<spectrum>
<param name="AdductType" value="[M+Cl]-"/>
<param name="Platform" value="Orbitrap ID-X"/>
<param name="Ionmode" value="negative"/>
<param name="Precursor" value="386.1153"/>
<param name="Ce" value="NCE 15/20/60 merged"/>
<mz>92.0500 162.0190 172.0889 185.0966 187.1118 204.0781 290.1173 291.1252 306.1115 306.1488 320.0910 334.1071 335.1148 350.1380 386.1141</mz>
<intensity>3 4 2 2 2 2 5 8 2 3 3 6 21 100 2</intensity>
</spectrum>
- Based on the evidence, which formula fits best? C21H21NO4
- In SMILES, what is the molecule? CC1(C)C(=O)C(C)(C)c2cc(C(=O)Nc3ccc(C(=O)O)cc3)ccc21
